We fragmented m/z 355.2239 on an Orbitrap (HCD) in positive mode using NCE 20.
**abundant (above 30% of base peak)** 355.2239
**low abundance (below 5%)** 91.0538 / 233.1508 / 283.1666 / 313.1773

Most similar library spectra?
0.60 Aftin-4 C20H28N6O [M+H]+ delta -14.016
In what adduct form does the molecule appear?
[M+H]+
Which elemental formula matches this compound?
C19H26N6O
Interpreted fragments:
283.1666 C15H19N6+
Molecule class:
Purines and purine derivatives
What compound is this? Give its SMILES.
CCC(CO)Nc1nc(NCc2ccccc2)c2ncn(C(C)C)c2n1
Compound:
roscovitine
